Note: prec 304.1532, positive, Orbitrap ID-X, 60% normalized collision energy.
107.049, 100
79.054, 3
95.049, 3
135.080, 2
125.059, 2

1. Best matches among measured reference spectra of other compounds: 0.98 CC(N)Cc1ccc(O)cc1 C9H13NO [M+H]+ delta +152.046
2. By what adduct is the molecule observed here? [M+H]+
3. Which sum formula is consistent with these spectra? C17H21NO4
4. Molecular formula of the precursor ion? C17H22NO4+
5. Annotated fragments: 107.049 C7H7O+, 79.054 C6H7+
6. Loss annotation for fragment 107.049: C10H15NO3
7. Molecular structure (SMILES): CC(Cc1ccc(O)cc1)NCC(O)c1cc(O)cc(O)c1
8. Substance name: fenoterol
